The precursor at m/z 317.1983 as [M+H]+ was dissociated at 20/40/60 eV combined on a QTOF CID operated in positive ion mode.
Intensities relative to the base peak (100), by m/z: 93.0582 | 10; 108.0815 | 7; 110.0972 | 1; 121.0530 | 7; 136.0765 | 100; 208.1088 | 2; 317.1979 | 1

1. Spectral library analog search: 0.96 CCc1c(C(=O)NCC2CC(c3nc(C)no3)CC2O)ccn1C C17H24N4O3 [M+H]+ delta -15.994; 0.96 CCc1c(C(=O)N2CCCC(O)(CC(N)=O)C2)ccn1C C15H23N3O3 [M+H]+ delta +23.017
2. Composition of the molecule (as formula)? C17H24N4O2
3. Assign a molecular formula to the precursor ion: C17H25N4O2+
4. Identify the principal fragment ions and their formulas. 136.0765 C8H10NO+, 108.0815 C7H10N+, 93.0582 C6H7N+
5. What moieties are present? amide
6. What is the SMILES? C(=O)(NC1CCC(Cc2nnc(C)o2)C1)c1ccn(C)c1CC
